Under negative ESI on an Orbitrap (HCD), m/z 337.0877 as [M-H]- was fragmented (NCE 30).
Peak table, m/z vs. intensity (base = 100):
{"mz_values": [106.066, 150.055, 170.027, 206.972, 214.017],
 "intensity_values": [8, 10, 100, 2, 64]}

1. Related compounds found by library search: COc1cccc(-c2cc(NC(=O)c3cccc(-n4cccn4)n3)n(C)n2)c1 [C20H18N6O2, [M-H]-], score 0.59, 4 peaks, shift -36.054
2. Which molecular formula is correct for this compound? C15H18N2O5S
3. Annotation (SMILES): Cc1cc(C(=O)O)ccc1S(=O)(=O)NC(C)c1c(C)noc1C
